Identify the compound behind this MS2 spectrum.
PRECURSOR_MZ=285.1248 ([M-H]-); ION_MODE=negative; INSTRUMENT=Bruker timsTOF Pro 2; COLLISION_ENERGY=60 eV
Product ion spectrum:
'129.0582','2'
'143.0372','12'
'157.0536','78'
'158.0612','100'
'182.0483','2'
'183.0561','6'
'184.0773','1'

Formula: C16H18N2O3
Groups: amide, benzene ring, pyridine
Smiles: Cc1cccc2c(O)c(C(=O)NC3CCOCC3)cnc12
Name: 4-hydroxy-8-methyl-N-(oxan-4-yl)quinoline-3-carboxamide
